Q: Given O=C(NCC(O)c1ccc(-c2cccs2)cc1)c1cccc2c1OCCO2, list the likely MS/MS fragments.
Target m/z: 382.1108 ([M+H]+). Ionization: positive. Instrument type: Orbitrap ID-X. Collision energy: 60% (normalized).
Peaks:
mass <- c(163.0389, 107.0489, 107.0125, 79.0539, 121.0282, 135.0439)
RelativeIntensity <- c(100, 8, 8, 4, 3, 2)
